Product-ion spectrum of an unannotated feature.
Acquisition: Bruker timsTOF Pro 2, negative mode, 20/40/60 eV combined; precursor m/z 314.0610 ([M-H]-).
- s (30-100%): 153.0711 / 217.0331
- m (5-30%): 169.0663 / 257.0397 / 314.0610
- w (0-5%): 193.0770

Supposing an [M-H]- ion, M works out to 314.0610 + 1.0073 = 315.0683 Da.
Elemental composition C15H13N3O3S (+1.6 ppm, RDBE 11), picked from 62 formulas within 10 ppm.
Sub-formulas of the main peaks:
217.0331 C12H9O2S-, loss of C3H3N3O
153.0711 C12H9-, loss of C3H3N3O3S
Likely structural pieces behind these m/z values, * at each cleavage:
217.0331 *S(=O)(=O)c1ccc(-c2ccccc2)cc1
153.0711 *c1ccc(-c2ccccc2)cc1
Record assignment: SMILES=Cc1nc(NS(=O)(=O)c2ccc(-c3ccccc3)cc2)no1; formula=C15H13N3O3S
